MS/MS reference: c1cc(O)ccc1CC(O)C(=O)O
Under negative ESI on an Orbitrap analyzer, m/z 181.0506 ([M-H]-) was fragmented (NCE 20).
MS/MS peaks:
{72.9925, 12} | {119.0495, 17} | {135.0444, 41} | {163.0392, 84} | {181.0497, 100}
